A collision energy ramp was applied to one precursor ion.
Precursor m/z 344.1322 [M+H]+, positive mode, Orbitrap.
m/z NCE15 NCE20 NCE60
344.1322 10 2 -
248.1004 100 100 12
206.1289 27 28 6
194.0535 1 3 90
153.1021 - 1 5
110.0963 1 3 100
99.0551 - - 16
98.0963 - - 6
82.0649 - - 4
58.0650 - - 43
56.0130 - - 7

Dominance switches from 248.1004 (C10H13F3N3O+) to 110.0963 (C7H12N+) across the collision energy range.
Fragments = 248.1004 C10H13F3N3O+, 206.1289 C11H16N3O+, 194.0535 C6H7F3N3O+, 110.0963 C7H12N+, 58.0650 C3H8N+
Formula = C14H16F3N5O2
Smiles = FC(F)(F)c1nnc(CN2CCCC(COc3ncccn3)C2)o1
